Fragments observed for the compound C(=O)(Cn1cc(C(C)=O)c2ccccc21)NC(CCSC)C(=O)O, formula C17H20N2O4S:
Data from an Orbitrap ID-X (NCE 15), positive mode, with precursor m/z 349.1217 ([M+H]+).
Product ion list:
strong (>30%): 349.1217 [C17H21N2O4S+] 307.1113 [C15H19N2O3S+] 261.1057 [C14H17N2OS+] 213.1025 [C13H13N2O+]
medium (5-30%): 259.1078 [C14H15N2O3+] 200.0707 [C12H10NO2+] 172.0760 [C11H10NO+] 130.0656 [C9H8N+]
weak (<5%): 289.1009 [C15H17N2O2S+]
